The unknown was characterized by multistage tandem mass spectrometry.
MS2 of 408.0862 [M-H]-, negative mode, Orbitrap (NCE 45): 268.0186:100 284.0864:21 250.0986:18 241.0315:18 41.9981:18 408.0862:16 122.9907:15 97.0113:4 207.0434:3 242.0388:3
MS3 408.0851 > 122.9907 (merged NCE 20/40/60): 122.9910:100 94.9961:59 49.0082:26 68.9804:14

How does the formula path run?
C21H18N3O2S2- -(C15H15N3OS)-> C6H3OS-
{"formula": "C21H19N3O2S2", "smiles": "CC(C)N1C(=O)c2cccnc2Sc2cc(NC(=O)Cc3ccsc3)ccc21"}
